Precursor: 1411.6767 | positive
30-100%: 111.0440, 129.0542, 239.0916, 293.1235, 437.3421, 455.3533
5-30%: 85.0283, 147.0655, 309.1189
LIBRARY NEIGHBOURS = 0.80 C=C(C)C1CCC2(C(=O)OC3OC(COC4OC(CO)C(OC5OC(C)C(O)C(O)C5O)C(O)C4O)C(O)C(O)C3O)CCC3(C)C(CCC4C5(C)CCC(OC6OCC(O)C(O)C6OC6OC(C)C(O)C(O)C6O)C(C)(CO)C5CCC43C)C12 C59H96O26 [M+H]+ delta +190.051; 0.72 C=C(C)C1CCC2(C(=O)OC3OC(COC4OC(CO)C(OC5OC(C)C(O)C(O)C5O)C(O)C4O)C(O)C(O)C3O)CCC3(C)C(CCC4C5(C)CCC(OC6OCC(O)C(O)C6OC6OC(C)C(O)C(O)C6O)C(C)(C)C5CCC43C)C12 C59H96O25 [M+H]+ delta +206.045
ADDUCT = [M+H]+
FORMULA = C66H106O32
CLASS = Prenol lipids / Terpene glycosides
SMILES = CC1OC(OC2C(C)OC(OC3C(OC(=O)C45CCC(C)(C)CC4C4=CCC6C7(C)CCC(OC8OC(C(=O)O)C(O)C(O)C8OC8OC(CO)C(O)C(OC9OC(C)C(O)C(O)C9O)C8O)C(C)(CO)C7CCC6(C)C4(C)CC5)OC(CO)C(O)C3O)C(O)C2O)C(O)C(O)C1O
INSTRUMENT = Orbitrap ID-X
COLLISION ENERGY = NCE 15/20/60 merged
